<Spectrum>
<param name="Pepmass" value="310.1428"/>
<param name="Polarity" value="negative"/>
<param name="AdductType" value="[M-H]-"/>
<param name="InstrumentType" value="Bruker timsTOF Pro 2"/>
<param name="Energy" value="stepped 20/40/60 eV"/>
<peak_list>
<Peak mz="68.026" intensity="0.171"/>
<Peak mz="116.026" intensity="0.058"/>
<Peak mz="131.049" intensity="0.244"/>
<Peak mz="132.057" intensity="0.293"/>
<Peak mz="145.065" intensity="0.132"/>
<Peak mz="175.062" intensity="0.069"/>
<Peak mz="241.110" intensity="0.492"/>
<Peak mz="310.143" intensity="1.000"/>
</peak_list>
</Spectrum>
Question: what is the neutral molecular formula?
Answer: C15H17N7O
Question: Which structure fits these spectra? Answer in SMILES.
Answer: Cc1nc2c(C(=O)N3CCCC3Cn3ccnn3)ccnc2[nH]1
Question: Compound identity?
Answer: 1-{[(2S)-1-{2-methyl-3H-imidazo[4,5-b]pyridine-7-carbonyl}pyrrolidin-2-yl]methyl}-1H-1,2,3-triazole
